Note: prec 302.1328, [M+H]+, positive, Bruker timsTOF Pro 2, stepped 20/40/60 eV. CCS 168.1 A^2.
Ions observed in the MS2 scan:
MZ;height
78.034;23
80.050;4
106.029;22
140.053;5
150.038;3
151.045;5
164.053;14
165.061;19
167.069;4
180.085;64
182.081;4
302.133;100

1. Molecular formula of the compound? C16H19N3OS
2. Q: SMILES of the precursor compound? CCc1csc(C2CCCN(C(=O)c3ccncc3)C2)n1
